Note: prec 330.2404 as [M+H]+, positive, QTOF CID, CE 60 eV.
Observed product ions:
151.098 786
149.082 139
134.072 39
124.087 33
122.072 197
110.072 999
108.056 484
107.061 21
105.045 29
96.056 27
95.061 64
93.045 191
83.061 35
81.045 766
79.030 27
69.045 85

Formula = C17H27N7
Smiles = CN(Cc1nccc(N)n1)CC1CCCN(C)C1c1cnn(C)c1
